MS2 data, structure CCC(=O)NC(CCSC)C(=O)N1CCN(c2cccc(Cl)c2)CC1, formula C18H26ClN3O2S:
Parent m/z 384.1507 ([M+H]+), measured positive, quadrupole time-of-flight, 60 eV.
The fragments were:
91.055|0.030 104.053|0.393 [C4H10NS+] 118.066|0.243 [C8H8N+] 119.073|0.424 [C8H9N+] 140.027|0.037 145.089|0.024 [C10H11N+] 154.042|1.000 [C8H9ClN+] 180.058|0.022 [C10H11ClN+] 195.069|0.061 [C10H12ClN2+] 197.084|0.242 [C10H14ClN2+]
